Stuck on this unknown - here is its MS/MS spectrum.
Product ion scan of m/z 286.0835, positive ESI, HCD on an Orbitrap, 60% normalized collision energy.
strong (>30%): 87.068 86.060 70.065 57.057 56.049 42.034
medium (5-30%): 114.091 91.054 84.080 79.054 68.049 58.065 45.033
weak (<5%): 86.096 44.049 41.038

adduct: [M+H]+
formula: C13H16ClNO4
smiles: O=C(O)c1ccc(OCCN2CCOCC2)c(Cl)c1
